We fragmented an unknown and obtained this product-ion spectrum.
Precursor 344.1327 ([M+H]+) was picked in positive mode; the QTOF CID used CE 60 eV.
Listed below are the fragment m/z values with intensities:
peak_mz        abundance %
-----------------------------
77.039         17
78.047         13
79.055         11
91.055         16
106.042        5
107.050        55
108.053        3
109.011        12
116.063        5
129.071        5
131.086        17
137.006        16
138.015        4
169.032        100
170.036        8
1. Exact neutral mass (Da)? 343.1242
2. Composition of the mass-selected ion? C19H22NO3S+
3. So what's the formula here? C19H21NO3S
4. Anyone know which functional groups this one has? amide; benzene ring
5. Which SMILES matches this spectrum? CC1c2ccccc2CCN1C(=O)Cc1ccccc1S(C)(=O)=O
